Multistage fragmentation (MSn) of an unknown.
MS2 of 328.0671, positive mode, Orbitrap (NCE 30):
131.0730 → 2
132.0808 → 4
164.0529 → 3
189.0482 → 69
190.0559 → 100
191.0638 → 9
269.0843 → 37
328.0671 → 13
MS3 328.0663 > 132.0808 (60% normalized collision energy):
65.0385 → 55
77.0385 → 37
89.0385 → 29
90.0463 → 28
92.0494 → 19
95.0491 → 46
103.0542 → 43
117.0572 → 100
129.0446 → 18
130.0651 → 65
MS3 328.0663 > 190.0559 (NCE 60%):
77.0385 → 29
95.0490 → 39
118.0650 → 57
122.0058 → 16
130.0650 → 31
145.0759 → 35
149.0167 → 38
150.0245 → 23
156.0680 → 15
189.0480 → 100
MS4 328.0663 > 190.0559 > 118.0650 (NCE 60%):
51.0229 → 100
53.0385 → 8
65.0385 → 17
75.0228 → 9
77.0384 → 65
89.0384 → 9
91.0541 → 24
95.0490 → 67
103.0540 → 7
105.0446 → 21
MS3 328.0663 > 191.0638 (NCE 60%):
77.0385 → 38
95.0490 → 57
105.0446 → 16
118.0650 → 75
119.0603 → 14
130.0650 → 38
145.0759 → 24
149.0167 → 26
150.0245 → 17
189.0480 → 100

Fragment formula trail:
C17H15ClN3S+ -(C7H5ClN)-> C10H10N2S+
C17H15ClN3S+ -(C7H4ClN)-> C10H11N2S+
- Precursor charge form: [M+H]+
- Formula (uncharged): C17H14ClN3S
- Report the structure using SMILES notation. Cc1csc(=NN=Cc2ccccc2Cl)n1-c1ccccc1
